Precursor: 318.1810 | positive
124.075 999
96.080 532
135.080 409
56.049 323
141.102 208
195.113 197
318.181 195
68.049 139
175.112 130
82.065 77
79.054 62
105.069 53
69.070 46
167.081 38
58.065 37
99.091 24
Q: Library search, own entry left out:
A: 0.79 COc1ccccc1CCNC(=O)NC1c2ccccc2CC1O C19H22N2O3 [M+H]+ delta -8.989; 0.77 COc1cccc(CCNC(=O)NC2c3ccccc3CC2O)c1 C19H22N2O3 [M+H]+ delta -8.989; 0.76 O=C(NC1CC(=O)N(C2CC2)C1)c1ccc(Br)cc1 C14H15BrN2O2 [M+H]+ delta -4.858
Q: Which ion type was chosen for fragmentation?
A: [M+H]+
Q: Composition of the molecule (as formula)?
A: C17H23N3O3
Q: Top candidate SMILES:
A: COc1cc(C)cc(CNC(=O)NC2CC(=O)N(C3CC3)C2)c1
Q: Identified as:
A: 3-(1-cyclopropyl-5-oxopyrrolidin-3-yl)-1-[(3-methoxy-5-methylphenyl)methyl]urea
Q: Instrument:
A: Orbitrap ID-X
Q: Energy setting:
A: NCE 15/20/60 merged
